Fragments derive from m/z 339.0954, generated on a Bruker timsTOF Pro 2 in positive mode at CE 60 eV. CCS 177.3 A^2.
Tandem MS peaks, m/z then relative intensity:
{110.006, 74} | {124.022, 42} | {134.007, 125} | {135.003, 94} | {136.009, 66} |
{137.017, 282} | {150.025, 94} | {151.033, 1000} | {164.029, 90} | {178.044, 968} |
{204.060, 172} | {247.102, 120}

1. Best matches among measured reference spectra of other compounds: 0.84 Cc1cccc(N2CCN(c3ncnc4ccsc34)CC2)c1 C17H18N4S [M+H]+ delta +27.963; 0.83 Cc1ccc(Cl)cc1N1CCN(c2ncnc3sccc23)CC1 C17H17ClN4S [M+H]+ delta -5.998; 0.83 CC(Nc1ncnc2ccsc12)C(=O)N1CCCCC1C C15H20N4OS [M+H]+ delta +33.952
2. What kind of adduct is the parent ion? [M+H]+
3. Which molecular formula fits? C14H18N4O2S2
4. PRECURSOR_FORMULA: C14H19N4O2S2+
5. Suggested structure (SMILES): O=S1(=O)CCC(N2CCN(c3ncnc4ccsc34)CC2)C1
